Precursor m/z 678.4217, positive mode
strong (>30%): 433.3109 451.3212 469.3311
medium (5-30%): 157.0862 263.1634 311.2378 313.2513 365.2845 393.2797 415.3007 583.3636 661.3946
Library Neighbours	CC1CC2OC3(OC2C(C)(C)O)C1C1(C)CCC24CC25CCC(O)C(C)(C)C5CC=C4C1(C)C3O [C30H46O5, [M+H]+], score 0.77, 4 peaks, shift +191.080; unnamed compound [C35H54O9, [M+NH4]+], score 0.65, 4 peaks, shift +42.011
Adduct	[M+NH4]+
Formula	C37H56O10
Fragments	469.3311 C30H45O4+, 451.3212 C30H43O3+, 433.3109 C30H41O2+
Np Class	Terpenoids > Triterpenoids
Groups	ester, alcohol, glycoside, epoxide, steroid-type tetracycle
Smiles	O=C(C)OC1CC23CC24CCC(OC2OCC(O)C(O)C2O)C(C)(C)C4CCC3C2(C)CC3OC4(CC(C)C3C12C)OCC1(C)OC14
Instrument	Orbitrap ID-X
Collision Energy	15% (normalized)
